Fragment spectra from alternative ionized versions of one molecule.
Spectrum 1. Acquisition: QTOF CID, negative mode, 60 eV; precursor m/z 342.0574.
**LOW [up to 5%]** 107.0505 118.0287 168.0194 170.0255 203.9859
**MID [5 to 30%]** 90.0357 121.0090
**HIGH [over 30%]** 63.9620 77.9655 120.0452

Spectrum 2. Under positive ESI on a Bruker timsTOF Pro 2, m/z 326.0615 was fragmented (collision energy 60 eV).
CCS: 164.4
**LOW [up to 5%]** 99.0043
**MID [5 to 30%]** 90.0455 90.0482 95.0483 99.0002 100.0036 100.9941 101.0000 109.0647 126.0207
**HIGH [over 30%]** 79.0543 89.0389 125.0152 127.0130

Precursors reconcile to 343.0647 from 342.0574 as [M-H]-; 343.0648 from 326.0615 as [M+H-H2O]+.
1. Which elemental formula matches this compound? C15H18ClNO4S
2. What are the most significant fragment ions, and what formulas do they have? from the [M-H]- precursor, 120.0452 C7H6NO-, 90.0357 C6H4N-, 77.9655 NO2S-, 63.9620 O2S-
3. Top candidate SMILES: C1(C(=O)O)CC12CCN(S(=O)(=O)c1c(C)cccc1Cl)CC2
4. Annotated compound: 6-(2-chloro-6-methylbenzenesulfonyl)-6-azaspiro[2.5]octane-1-carboxylic acid
